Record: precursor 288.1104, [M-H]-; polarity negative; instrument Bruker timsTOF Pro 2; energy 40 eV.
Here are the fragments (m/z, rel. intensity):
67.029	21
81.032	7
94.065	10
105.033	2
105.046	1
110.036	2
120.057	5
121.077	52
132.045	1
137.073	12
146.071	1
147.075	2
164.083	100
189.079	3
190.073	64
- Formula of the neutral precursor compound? C13H15N5O3
- Structure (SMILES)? O=C(O)Cn1ccc(NC(=O)c2cnn(CC3CC3)c2)n1
